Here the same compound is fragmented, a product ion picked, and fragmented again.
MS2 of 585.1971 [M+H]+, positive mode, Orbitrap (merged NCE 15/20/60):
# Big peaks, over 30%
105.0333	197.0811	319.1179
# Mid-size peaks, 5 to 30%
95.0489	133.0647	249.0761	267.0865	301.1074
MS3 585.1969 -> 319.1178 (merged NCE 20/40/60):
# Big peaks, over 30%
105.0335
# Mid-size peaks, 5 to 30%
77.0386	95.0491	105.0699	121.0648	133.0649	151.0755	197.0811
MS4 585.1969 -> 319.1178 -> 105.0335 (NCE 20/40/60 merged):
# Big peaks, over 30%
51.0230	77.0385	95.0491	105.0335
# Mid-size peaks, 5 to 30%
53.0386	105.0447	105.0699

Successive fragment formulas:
C30H33O12+ -(C13H14O6)-> C17H19O6+ -(C10H14O5)-> C7H5O+
1. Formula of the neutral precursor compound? C30H32O12
2. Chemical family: Prenol lipids / Terpene glycosides
3. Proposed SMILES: CC12CC3(O)OC(O1)C1(COC(=O)c4ccccc4)C3CC21OC1OC(COC(=O)c2ccccc2)C(O)C(O)C1O
4. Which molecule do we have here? Benzoylpaeoniflorin
5. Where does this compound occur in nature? Paeonia lactiflora, Paeonia emodi, Paeonia rockii, Paeonia peregrina and others
